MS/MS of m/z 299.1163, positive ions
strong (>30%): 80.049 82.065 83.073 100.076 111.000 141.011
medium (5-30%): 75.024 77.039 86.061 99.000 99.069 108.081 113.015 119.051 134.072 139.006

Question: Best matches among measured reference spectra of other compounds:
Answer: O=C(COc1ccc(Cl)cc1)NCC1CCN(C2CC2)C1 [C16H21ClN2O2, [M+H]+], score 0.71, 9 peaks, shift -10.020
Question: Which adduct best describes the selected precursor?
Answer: [M+H]+
Question: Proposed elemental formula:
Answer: C14H19ClN2O3
Question: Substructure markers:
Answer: 77.039 = phenyl
Question: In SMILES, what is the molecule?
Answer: NC(=O)C1CC(O)CN1CCCOc1ccc(Cl)cc1
Question: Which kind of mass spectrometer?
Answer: Bruker timsTOF Pro 2
Question: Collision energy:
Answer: 60 eV
